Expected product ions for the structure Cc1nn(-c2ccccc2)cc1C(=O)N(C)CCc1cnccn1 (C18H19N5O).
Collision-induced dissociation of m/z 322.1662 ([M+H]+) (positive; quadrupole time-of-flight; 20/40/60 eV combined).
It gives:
- mz = 89.039 int = 2
- mz = 116.050 int = 6
- mz = 128.063 int = 2
- mz = 142.054 int = 2 assignment = C9H6N2+
- mz = 185.072 int = 100 assignment = C11H9N2O+
- mz = 216.114 int = 2 assignment = C12H14N3O+
- mz = 322.167 int = 2 assignment = C18H20N5O+
Ion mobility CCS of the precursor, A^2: 181.5
